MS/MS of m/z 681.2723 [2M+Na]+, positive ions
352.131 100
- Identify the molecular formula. C14H23N3O4S
- Instrument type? Bruker timsTOF Pro 2
- Which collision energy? 40 eV
- Collision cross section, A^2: 249.5
